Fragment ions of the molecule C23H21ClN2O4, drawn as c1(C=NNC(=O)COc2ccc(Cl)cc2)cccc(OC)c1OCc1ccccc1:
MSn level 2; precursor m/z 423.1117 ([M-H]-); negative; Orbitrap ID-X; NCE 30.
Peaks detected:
41.998 (3), 126.011 (19), 126.995 (22), 133.016 (6), 147.056 (3), 148.040 (100), 184.016 (42), 274.050 (6)
